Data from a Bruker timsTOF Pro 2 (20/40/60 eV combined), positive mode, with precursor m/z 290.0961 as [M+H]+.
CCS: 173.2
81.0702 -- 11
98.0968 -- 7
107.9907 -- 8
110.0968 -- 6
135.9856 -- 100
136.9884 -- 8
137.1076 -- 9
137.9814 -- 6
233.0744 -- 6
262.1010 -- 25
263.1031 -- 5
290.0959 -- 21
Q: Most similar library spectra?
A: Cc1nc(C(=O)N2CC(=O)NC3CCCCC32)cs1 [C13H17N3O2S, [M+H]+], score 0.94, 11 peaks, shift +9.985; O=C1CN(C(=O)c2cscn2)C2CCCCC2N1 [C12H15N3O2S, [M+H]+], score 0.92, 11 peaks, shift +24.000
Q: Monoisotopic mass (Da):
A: 289.0885
Q: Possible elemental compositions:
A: C14H15N3O2S (+1.1 ppm), C12H17FNO4P (+3.1 ppm), C13H20ClNO2S (-5.2 ppm), C11H17Cl2N5 (+9.4 ppm); 41 CHNOPSFCl formulas within 10 ppm
Q: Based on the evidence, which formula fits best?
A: C14H15N3O2S
Q: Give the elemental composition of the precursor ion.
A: C14H16N3O2S+
Q: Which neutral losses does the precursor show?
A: CO (carbon monoxide) to 262.1010
Q: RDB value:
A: 9
Q: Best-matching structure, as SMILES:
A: N#Cc1csc(C(=O)N2CC(=O)NC3CCCCC32)c1
